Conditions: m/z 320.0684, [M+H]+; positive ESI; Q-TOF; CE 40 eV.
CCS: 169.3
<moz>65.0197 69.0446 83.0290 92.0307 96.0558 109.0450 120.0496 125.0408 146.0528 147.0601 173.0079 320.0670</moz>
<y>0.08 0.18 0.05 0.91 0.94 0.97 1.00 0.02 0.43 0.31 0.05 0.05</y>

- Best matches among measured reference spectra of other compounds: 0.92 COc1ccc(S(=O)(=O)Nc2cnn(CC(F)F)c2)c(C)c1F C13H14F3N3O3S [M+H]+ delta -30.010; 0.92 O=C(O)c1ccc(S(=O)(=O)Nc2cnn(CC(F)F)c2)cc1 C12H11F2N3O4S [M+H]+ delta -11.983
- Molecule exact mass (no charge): 319.0602
- Formula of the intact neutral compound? C12H12F3N3O2S
- Groups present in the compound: sulfonamide, benzene ring, pyrazole, aryl fluoride
- Molecular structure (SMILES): Cc1cc(F)ccc1S(=O)(=O)Nc1cnn(CC(F)F)c1
- Compound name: N-[1-(2,2-difluoroethyl)-1H-pyrazol-4-yl]-4-fluoro-2-methylbenzene-1-sulfonamide
